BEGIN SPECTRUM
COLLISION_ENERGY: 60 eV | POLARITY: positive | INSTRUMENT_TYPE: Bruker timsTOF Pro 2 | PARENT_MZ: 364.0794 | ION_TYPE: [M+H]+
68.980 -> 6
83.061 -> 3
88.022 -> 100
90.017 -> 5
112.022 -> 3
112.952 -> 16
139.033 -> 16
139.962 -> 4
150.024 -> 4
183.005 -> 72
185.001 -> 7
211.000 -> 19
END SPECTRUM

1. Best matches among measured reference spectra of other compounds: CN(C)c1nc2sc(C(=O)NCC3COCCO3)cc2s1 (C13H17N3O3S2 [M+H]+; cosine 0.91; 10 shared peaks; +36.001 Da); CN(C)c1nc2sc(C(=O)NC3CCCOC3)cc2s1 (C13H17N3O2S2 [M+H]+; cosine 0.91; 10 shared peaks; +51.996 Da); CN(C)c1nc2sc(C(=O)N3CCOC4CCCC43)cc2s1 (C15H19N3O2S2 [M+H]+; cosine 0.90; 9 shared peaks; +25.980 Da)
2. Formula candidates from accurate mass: C9H19Cl2N5O6 (+2.4 ppm), C16H17N3O3S2 (+2.7 ppm), C11H19ClFNO9 (-3.1 ppm), C13H21ClF3NOS2 (+4.4 ppm), C12H21F3NO2PS2 (+4.9 ppm); 122 CHNOPSFCl formulas within 10 ppm
3. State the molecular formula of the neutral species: C16H17N3O3S2
4. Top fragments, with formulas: 211.000 C8H7N2OS2+, 183.005 C7H7N2S2+, 139.962 C5H2NS2+
5. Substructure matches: amide, methoxy, benzene ring, thiophene, thiazole
6. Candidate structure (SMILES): COc1ccc(OC)c(NC(=O)c2cc3sc(N(C)C)nc3s2)c1
